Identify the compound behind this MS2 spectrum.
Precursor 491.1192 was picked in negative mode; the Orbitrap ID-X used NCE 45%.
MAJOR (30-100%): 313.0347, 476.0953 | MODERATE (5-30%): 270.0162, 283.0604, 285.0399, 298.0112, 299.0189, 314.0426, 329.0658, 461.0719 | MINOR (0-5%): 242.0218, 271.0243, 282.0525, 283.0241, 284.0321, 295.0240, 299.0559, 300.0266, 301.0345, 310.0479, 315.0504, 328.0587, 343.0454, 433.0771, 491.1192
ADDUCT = [M-H]-
FORMULA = C23H24O12
SMILES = COc1c(OC2OC(CO)C(O)C(O)C2O)cc2c(c1O)C(=O)c1c(cc(C)c(O)c1OC)C2=O
NAME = 3-(beta-D-Glucopyranosyloxy)-1,7-dihydroxy-2,8-dimethoxy-6-methyl-9,10-anthracenedione
